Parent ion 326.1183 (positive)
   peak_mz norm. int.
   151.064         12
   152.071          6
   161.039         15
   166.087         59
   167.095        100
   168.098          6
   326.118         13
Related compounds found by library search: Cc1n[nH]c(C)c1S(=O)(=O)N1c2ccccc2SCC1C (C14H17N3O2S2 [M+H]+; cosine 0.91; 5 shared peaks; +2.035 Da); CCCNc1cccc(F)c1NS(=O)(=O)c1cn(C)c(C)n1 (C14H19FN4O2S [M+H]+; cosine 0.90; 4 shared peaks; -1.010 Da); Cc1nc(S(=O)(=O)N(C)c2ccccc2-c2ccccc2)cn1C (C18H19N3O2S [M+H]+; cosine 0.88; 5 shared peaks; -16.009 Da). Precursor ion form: [M+H]+. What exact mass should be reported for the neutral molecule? 325.1096. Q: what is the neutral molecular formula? C14H19N3O4S. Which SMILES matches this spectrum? COc1ccc(N(C)S(=O)(=O)c2c(C)n[nH]c2C)c(OC)c1. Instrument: Bruker timsTOF Pro 2. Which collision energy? 20 eV. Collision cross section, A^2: 171.9.
